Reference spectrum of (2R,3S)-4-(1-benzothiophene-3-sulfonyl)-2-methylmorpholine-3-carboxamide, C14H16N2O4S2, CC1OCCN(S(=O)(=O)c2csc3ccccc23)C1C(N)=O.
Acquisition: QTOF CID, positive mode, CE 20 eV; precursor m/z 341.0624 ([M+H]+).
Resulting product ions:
m/e                   relative abundance    Annotation
296.0418              999                   C13H14NO3S2+
98.0608               607                   C5H8NO+
196.9732              97                    C8H5O2S2+
341.0638              25                    C14H17N2O4S2+
